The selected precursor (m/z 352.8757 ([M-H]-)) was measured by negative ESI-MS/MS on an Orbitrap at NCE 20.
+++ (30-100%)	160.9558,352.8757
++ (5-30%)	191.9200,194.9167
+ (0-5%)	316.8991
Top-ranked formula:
C12H6Cl4O2S
Interpreted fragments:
316.8991 C12H4Cl3O2S-; 191.9200 C6H2Cl2OS-; 160.9558 C6H3Cl2O-
Which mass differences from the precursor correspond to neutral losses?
ClH (hydrogen chloride) to 316.8991
Class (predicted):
Thioethers / Aryl thioethers
What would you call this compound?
bithionol
Candidate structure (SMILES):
Oc1c(Cl)cc(Cl)cc1Sc1cc(Cl)cc(Cl)c1O
